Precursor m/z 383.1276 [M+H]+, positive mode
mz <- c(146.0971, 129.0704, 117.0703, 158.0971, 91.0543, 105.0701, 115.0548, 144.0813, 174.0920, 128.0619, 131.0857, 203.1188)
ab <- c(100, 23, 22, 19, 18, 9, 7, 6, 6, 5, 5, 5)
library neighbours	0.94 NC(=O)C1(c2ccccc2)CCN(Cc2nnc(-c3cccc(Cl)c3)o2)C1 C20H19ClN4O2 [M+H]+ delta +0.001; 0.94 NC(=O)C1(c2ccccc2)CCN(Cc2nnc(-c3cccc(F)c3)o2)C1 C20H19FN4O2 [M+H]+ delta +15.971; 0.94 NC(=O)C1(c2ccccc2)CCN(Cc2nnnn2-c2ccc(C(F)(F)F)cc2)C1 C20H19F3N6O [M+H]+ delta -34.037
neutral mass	382.1197
candidate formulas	C20H19ClN4O2 (+1.8 ppm), C15H19ClF4N4O (+5.2 ppm), C14H23F5O4S (-8.9 ppm); 149 CHNOPSFCl formulas within 10 ppm
formula	C20H19ClN4O2
precursor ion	C20H20ClN4O2+
fragments	146.0971 C10H12N+; 129.0704 C10H9+; 117.0703 C9H9+
smiles	NC(=O)C1(c2ccccc2)CCN(Cc2nc(-c3ccc(Cl)cc3)no2)C1
instrument	Bruker timsTOF Pro 2
collision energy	60 eV
ccs	195.9
